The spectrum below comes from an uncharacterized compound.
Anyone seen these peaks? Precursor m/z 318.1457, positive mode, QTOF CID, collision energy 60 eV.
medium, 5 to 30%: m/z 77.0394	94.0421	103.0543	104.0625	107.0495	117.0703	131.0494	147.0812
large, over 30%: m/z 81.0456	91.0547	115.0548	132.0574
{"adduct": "[M+H]+", "formula": "C16H19N3O4", "smiles": "COc1cccc(C(C)(CC(=O)O)NC(=O)Cn2cccn2)c1"}
